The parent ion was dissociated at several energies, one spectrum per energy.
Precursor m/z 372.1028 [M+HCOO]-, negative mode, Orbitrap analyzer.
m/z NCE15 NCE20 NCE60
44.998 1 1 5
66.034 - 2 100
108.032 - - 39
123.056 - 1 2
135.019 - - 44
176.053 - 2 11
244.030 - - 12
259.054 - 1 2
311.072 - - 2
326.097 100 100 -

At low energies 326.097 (C17H16N3O2S-) dominates the spectrum; 66.034 (C4H4N-) does so at high energies.
Q: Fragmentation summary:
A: 326.097 C17H16N3O2S-, 244.030 C12H8N2O2S-, 176.053 C10H10NS-, 135.019 C6H3N2O2-, 108.032 C5H4N2O-, 66.034 C4H4N-
Q: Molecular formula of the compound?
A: C17H17N3O2S
Q: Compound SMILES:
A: COc1ccc(NC(=O)CC(c2ccsc2)n2cccc2)cn1
